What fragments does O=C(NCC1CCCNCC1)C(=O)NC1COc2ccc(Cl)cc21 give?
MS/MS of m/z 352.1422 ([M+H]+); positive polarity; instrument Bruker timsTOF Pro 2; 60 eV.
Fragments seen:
[125.016,100%] (C7H6Cl+)
[153.011,8%] (C8H6ClO+)
[112.113,7%] (C7H14N+)
[89.039,6%] (C7H5+)
[99.001,4%] (C5H4Cl+)
CCS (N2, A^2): 185.8
